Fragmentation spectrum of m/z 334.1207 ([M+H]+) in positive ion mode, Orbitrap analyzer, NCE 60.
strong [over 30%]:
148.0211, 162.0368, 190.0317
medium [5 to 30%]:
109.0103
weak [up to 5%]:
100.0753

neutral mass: 333.1147
precursor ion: C16H20N3O3S+
fragments: 190.0317 C10H8NOS+, 162.0368 C9H8NS+, 148.0211 C8H6NS+
formula: C16H19N3O3S
rdbe: 9
groups: amide; alcohol; benzene ring; piperidine; thiazole
smiles: NC(=O)C1(O)CCN(C(=O)CCc2nc3ccccc3s2)CC1
name: 1-[3-(1,3-benzothiazol-2-yl)propanoyl]-4-hydroxypiperidine-4-carboxamide
